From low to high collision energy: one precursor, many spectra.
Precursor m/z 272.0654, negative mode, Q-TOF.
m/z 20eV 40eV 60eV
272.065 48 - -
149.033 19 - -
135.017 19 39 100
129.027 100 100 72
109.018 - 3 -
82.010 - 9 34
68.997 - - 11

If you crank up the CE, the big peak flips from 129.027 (C5H3F2N2-) to 135.017 (C4H2F3N2-).
- Anyone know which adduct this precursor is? [M-H]-
- What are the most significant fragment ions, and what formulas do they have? 149.033 C5H4F3N2-; 135.017 C4H2F3N2-; 129.027 C5H3F2N2-; 68.997 CF3-
- What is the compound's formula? C11H10F3N3O2
- Any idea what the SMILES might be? O=C(Cn1ccc(C(F)(F)F)n1)NCc1ccco1
